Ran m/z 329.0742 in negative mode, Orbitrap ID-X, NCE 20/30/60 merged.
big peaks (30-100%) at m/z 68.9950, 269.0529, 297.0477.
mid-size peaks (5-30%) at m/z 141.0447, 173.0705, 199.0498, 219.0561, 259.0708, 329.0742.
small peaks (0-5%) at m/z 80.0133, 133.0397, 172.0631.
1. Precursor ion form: [M-H]-
2. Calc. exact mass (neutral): 330.0827
3. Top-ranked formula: C14H13F3N2O4
4. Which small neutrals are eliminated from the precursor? CH4O (methanol) to 297.0477
5. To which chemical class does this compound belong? Azoles / Pyrazoles
6. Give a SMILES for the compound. FC(F)(F)C(O)(C(=O)OC)c1c(C)[nH]n(-c2ccccc2)c1=O
7. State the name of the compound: methyl 3,3,3-trifluoro-2-hydroxy-2-(5-methyl-3-oxo-2-phenyl-2,3-dihydro-1H-pyrazol-4-yl)propanoate
